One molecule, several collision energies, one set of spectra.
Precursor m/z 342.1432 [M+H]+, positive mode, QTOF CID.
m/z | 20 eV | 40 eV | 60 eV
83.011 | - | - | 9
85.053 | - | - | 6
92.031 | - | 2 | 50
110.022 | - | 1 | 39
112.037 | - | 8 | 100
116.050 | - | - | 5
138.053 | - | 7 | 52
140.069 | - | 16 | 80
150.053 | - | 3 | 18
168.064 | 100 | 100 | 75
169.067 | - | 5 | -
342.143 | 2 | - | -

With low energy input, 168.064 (C6H9F3NO+) is the prominent product ion; with high energy input, 112.037 (C3H5F3N+) is.
{"fragments": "168.064 C6H9F3NO+; 150.053 C6H7F3N+; 140.069 C5H9F3N+; 138.053 C5H7F3N+; 112.037 C3H5F3N+; 110.022 C3H3F3N+; 92.031 C3H4F2N+", "formula": "C16H18F3N3O2", "smiles": "C1(C(=O)N(C)Cc2cccc(C#N)c2)COCCN1CC(F)(F)F", "name": "N-[(3-cyanophenyl)methyl]-N-methyl-4-(2,2,2-trifluoroethyl)morpholine-3-carboxamide"}
